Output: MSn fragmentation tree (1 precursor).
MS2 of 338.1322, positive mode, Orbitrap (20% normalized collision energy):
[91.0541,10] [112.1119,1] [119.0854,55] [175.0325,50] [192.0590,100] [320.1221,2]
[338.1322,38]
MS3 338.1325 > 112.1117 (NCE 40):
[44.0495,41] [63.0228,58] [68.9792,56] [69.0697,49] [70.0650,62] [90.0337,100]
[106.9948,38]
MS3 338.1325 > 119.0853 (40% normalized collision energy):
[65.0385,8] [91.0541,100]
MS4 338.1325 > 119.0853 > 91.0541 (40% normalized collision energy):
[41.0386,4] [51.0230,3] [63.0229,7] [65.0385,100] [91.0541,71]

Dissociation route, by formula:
C19H20N3OS+ -(C10H9N3OS)-> C9H11+ -(C2H4)-> C7H7+
{"adduct": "[M+H]+", "formula": "C19H19N3OS", "smiles": "CCC(C(=O)NCc1nccnc1-c1cccs1)c1ccccc1"}
